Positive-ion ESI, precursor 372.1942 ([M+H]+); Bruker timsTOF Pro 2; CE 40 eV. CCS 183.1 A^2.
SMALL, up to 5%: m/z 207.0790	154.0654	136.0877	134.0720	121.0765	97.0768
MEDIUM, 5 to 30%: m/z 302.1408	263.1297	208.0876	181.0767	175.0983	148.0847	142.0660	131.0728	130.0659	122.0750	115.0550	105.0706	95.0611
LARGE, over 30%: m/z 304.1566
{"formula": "C21H21N7", "rdbe": "15", "name": "2-[6-(3,5-dimethyl-1H-pyrazol-1-yl)pyrazin-2-yl]-4-(1H-pyrazol-1-yl)-1,2,3,4-tetrahydroisoquinoline", "smiles": "Cc1cc(C)n(-c2cncc(N3Cc4ccccc4C(n4cccn4)C3)n2)n1"}
